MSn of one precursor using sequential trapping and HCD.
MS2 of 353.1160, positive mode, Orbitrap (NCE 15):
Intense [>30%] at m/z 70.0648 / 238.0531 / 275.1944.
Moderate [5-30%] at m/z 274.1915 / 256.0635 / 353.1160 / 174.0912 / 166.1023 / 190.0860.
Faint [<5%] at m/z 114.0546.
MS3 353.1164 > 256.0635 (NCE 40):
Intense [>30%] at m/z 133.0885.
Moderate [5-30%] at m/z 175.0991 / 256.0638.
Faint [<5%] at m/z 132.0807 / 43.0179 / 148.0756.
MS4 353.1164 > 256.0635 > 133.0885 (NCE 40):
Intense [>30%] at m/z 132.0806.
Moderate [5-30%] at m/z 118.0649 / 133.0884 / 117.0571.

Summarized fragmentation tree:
C16H21N2O5S+ -(C5H7NO)-> C11H14NO4S+ -(C2H3O4S)-> C9H11N+
Adduct	[M+H]+
Formula	C16H20N2O5S
Smiles	C=CCN(CC(=O)O)S(=O)(=O)c1ccc2c(c1)CCCN2C(C)=O
